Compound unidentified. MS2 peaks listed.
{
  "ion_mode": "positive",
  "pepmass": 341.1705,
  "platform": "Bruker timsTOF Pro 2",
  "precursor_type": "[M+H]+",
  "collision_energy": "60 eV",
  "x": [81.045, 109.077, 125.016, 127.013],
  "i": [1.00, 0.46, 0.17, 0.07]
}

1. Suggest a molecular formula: C15H19F3N6
2. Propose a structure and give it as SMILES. CCn1cc(CN2CCN(c3nccc(C(F)(F)F)n3)CC2)cn1
